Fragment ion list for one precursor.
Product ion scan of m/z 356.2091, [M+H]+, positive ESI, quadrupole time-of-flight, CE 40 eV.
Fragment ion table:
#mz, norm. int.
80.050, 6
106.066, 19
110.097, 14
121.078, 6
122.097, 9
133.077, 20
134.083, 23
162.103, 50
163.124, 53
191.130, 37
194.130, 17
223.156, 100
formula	C19H25N5O2
smiles	COCc1n[nH]c(C2CN(C(=O)c3[nH]ccc3C3CC3)CC2C2CC2)n1
